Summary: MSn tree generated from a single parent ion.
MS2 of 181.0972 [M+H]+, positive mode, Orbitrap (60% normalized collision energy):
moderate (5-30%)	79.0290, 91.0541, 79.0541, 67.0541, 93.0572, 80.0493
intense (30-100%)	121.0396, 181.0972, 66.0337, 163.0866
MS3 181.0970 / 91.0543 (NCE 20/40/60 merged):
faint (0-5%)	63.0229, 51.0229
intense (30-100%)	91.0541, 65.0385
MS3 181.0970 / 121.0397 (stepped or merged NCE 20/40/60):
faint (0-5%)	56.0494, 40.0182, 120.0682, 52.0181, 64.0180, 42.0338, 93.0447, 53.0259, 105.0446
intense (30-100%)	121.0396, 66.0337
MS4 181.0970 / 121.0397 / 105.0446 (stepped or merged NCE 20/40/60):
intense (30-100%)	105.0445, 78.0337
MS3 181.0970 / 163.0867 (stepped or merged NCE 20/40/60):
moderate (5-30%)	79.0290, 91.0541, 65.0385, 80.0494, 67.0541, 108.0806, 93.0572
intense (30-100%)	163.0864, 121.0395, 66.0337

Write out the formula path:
C9H13N2O2+, minus C3H8O gives C6H5N2O+, minus O gives C6H5N2+
C9H13N2O2+, minus H2O gives C9H11N2O+
- Provide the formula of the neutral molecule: C9H12N2O2
- What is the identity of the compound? 5-Methyl-4,5,6,7-tetrahydro-2H-indazole-3-carboxylic acid
- Inferred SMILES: CC1CCc2[nH]nc(C(=O)O)c2C1
